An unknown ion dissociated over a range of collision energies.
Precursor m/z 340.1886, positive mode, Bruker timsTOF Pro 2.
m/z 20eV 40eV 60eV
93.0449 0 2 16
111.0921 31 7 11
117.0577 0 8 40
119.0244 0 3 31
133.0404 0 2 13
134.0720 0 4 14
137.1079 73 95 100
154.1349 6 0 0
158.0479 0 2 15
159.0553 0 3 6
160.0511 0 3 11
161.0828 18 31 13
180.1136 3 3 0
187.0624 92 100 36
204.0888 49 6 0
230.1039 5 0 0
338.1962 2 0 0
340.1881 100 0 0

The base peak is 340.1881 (C17H22N7O+) when the collision energy is low and 137.1079 (C8H13N2+) when it is high.
Precursor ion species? [M+H]+
Main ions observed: 204.0888 C9H10N5O+; 187.0624 C9H7N4O+; 161.0828 C8H9N4+; 160.0511 C8H6N3O+; 137.1079 C8H13N2+; 134.0720 C7H8N3+; 119.0244 C6H3N2O+; 111.0921 C6H11N2+
Which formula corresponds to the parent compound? C17H21N7O
What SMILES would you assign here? Cc1nn(C)c(C)c1C(C)NC(=O)Nc1ccc(-n2cccn2)nc1
